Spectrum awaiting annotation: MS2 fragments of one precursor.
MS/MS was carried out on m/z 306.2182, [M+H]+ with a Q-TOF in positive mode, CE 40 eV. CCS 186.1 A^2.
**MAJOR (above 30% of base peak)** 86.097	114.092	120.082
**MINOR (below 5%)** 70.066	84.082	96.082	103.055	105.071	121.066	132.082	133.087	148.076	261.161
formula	C17H27N3O2
smiles	CC1CN(C)CC(C(=O)Nc2ccc(CCN(C)C)cc2)O1
